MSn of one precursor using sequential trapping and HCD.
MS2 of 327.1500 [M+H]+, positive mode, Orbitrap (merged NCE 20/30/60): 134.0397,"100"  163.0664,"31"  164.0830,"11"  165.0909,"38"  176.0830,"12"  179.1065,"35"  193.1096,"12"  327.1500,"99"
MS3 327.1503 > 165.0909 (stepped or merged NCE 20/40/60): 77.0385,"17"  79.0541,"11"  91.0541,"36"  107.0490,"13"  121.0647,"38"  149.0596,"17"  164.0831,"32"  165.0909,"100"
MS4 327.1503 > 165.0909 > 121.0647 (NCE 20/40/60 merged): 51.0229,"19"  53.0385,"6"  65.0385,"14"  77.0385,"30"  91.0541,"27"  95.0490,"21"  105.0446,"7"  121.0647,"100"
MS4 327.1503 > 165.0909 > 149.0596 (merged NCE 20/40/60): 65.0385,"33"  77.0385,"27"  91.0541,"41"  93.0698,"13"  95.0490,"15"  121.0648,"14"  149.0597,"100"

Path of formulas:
C19H20FN2O2+ -(C9H7FN2)-> C10H13O2+ -(C2H4O)-> C8H9O+
C19H20FN2O2+ -(C9H7FN2)-> C10H13O2+ -(CH4)-> C9H9O2+
What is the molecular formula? C19H19FN2O2. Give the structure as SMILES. COc1cc2c(cc1OC)CN(Cc1ccc(C#N)cc1F)CC2.
